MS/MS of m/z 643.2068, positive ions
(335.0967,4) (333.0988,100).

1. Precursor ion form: [2M+Na]+
2. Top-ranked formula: C15H19ClN2O3
3. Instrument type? Bruker timsTOF Pro 2
4. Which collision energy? 40 eV
5. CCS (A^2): 246.8
